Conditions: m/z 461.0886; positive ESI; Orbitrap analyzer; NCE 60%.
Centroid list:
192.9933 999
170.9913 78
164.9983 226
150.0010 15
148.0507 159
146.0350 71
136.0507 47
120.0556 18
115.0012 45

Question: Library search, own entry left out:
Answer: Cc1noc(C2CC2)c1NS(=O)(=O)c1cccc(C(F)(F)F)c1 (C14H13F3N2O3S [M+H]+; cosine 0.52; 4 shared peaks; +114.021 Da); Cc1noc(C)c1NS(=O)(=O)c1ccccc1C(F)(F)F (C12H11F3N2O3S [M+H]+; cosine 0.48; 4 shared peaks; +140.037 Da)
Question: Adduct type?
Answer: [M+H]+
Question: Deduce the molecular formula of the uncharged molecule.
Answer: C21H15F3N4O3S
Question: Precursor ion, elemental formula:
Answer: C21H16F3N4O3S+
Question: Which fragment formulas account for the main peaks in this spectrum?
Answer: 192.9933 C7H4F3OS+, 170.9913 C7H4FO2S+, 148.0507 C7H6N3O+, 146.0350 C7H4N3O+
Question: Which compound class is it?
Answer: Benzene and substituted derivatives / Trifluoromethylbenzenes
Question: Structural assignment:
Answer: O=C(NCc1ccc(S(=O)(=O)c2cccc(C(F)(F)F)c2)cc1)c1cnc2[nH]ncc2c1
